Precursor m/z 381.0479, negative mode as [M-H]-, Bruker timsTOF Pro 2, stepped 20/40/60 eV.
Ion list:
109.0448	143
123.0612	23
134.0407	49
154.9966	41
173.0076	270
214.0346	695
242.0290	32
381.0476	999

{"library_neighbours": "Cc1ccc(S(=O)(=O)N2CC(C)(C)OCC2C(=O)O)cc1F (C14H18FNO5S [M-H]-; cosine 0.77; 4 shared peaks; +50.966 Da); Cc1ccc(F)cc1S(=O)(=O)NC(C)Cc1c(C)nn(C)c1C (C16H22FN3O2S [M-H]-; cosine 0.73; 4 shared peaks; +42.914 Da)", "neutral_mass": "382.0554", "candidate_formulas": "C17H10N4O7 (+0.6 ppm), C17H16ClFN2O3S (-0.6 ppm), C9H12ClF5N6O3 (-7.3 ppm), C10H10F4N8O2S (-8.3 ppm); 200 CHNOPSFCl formulas within 10 ppm", "formula": "C17H16ClFN2O3S", "precursor_ion": "C17H15ClFN2O3S-", "rdbe": "10", "name": "N-[1-(2-chlorophenyl)-2-oxopyrrolidin-3-yl]-4-fluoro-2-methylbenzene-1-sulfonamide", "smiles": "Cc1cc(F)ccc1S(=O)(=O)NC1CCN(c2ccccc2Cl)C1=O"}
